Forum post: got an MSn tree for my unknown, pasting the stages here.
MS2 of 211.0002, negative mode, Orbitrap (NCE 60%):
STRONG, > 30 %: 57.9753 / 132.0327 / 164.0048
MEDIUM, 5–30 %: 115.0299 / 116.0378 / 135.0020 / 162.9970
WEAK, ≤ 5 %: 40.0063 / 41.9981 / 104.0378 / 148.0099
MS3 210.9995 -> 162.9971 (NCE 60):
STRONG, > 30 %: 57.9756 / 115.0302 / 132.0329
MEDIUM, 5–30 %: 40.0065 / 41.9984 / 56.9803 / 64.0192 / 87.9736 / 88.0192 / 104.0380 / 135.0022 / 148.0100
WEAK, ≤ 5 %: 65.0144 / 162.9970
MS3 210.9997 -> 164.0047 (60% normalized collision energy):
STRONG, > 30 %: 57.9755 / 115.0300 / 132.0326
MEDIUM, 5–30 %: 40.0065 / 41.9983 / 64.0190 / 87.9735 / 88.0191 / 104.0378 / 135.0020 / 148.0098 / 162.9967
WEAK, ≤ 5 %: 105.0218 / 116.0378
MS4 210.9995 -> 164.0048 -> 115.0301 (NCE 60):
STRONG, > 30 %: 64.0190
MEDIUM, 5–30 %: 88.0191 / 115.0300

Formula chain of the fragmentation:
C8H7N2OS2- -(CH4S)-> C7H3N2OS-
C8H7N2OS2- -(CH3S)-> C7H4N2OS- -(HOS)-> C7H3N2-
adduct: [M-H]-
formula: C8H8N2OS2
smiles: CSC1=N[S+]([O-])c2ccccc2N1
